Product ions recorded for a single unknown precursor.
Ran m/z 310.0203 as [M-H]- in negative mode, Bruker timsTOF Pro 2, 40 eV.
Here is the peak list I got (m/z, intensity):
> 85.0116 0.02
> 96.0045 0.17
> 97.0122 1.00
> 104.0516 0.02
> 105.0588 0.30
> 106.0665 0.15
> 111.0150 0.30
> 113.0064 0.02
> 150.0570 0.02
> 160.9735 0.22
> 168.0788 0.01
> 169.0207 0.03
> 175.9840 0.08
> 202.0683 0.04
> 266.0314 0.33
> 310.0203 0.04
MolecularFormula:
C13H13NO4S2
Elucidated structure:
C(=O)(O)c1cc(NS(=O)(=O)c2ccc(C)s2)ccc1C
